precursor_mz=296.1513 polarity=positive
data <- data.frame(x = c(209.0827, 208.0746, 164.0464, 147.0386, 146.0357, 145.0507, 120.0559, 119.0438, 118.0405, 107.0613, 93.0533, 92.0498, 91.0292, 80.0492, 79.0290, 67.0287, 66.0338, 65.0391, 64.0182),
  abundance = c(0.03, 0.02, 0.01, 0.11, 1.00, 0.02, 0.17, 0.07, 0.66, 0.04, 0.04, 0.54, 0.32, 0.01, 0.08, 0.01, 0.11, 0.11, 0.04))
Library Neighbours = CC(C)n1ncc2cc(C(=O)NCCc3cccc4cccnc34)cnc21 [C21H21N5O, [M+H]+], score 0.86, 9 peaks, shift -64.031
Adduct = [M+H]+
Neutral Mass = 295.1433
Formula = C16H17N5O
Precursor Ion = C16H18N5O+
Rdbe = 11
Smiles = CC(C)N(Cc1ccccn1)C(=O)c1cn2cccnc2n1
Name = N-(propan-2-yl)-N-[(pyridin-2-yl)methyl]imidazo[1,2-a]pyrimidine-2-carboxamide
Instrument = Bruker timsTOF Pro 2
Collision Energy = 60 eV
Ccs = 165.6
